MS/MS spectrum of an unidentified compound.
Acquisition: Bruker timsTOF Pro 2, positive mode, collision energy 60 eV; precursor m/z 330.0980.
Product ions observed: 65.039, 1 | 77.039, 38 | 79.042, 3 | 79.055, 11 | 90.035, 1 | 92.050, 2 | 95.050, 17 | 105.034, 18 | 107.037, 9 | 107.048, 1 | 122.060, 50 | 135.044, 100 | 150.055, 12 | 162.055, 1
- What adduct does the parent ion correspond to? [M+H]+
- Molecular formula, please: C17H15NO6
- Propose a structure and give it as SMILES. COc1ccc(NC(=O)Cc2ccc3c(c2)OCO3)c(C(=O)O)c1
